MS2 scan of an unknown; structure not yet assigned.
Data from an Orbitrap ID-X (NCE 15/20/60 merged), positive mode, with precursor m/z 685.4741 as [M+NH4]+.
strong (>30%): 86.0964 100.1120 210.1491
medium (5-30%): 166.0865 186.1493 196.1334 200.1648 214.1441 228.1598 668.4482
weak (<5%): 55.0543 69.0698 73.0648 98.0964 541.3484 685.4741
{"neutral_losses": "H3N (ammonia from the adduct) to 668.4482", "formula": "C35H61N3O9", "smiles": "O1C(=O)C(C(C)C)N(C)C(=O)C(C(C)C)OC(=O)C(C(C)C)N(C)C(=O)C(C(C)C)OC(=O)C(C(C)CC)N(C)C(=O)C1CC(C)C"}
